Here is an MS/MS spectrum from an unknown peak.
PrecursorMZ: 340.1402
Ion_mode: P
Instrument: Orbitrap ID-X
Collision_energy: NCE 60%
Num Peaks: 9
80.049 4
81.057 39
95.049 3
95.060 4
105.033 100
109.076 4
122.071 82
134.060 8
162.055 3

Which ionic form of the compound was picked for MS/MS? [M+H]+
Which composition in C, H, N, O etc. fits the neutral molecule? C17H17N5O3
What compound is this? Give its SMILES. Cn1cccc1-c1noc(CNC(=O)CNC(=O)c2ccccc2)n1
